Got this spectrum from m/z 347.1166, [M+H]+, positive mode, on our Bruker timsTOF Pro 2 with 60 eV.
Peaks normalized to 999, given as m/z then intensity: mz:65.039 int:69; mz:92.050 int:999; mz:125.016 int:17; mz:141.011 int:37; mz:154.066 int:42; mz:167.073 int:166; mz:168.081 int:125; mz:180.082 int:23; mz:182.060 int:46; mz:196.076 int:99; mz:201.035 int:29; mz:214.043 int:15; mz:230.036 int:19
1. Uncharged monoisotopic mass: 346.1084
2. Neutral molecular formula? C18H19ClN2O3
3. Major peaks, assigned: 196.076 C13H10NO+, 168.081 C12H10N+, 167.073 C12H9N+, 92.050 C6H6N+, 65.039 C5H5+
4. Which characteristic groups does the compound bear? carboxylic acid, tertiary amine, benzene ring, pyridine, pyrrolidine, aryl chloride
5. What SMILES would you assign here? O=C(O)C1CCCN1Cc1cc(Cl)ccc1OCc1cccnc1
